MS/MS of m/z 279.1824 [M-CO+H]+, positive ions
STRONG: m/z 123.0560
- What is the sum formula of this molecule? C15H22N4O3
- Identify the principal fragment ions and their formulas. 123.0560 C6H7N2O+
- Enter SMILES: COc1ccnc(N2CCN(C(=O)C3CCCCO3)CC2)n1
- Name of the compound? 4-methoxy-2-[4-(oxane-2-carbonyl)piperazin-1-yl]pyrimidine
- Instrument: Bruker timsTOF Pro 2
- Energy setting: 40 eV
- CCS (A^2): 171.0
